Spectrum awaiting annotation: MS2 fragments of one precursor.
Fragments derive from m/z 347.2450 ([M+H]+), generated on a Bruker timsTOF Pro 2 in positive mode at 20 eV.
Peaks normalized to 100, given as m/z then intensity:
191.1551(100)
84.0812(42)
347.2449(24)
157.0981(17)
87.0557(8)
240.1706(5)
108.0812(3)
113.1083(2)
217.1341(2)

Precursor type [M+H]+; M(neutral) = 347.2450 - 1.0073 = 346.2377 Da.
Formula: C19H30N4O2, +2.4 ppm, RDBE 7 (one of 16 candidates at 10 ppm).
With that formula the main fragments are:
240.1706 C12H22N3O2+, loss of C7H9N
191.1551 C12H19N2+, loss of C7H12N2O2
157.0981 C7H13N2O2+, loss of C12H18N2
87.0557 C3H7N2O+, loss of C16H24N2O
84.0812 C5H10N+, loss of C14H21N3O2; tetrahydropyridinium (piperidine type)
What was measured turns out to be CC(C)C(=O)NCCNC(=O)N1CCC(N(C)c2ccccc2)CC1, i.e. C19H30N4O2.
